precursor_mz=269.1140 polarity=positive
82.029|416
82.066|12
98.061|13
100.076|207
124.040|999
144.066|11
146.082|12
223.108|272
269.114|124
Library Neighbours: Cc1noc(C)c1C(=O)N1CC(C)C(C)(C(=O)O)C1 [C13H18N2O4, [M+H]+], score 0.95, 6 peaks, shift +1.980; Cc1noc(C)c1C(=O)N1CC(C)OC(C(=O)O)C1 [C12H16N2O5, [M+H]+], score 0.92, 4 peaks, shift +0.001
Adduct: [M+H]+
Candidate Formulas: C12H16N2O5 (+3.0 ppm), C10H21FN2OS2 (-4.5 ppm), C15H21ClS (+5.5 ppm), C12H17ClN4O (-8.8 ppm), C9H20N2O5S (-9.6 ppm); 23 CHNOPSFCl formulas within 10 ppm
Formula: C12H16N2O5
Rdbe: 6
Groups: carboxylic acid, amide, morpholine
Name: 4-(3,5-dimethyl-1,2-oxazole-4-carbonyl)-2-methylmorpholine-2-carboxylic acid
Smiles: Cc1noc(C)c1C(=O)N1CCOC(C)(C(=O)O)C1
Instrument: Bruker timsTOF Pro 2
Collision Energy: 20/40/60 eV combined
